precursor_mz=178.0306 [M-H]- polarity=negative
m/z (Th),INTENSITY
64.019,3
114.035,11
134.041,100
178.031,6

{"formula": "C9H6FNO2", "rdbe": "7", "smiles": "O=C(O)c1cc2ccc(F)cc2[nH]1", "name": "6-Fluoroindole-2-carboxylic acid", "instrument": "Orbitrap ID-X", "collision_energy": "merged NCE 20/30/60"}
